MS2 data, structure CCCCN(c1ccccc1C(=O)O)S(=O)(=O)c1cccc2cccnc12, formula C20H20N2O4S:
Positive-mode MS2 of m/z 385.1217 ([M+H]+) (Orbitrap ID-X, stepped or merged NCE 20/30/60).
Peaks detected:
mz,Abundance,Ion
106.065,0.04,C7H8N+
128.049,0.07,C9H6N+
132.044,1.00,C8H6NO+
146.060,0.03,C9H8NO+
149.120,0.05,C10H15N+
150.055,0.53,C8H8NO2+
158.096,0.03,C11H12N+
174.092,0.02,C11H12NO+
175.099,0.03,C11H13NO+
176.107,0.05,C11H14NO+
192.011,0.03,C9H6NO2S+
193.110,0.38,C11H15NO2+
341.131,0.07,C19H21N2O2S+
367.110,0.08,C20H19N2O3S+
385.121,0.53,C20H21N2O4S+
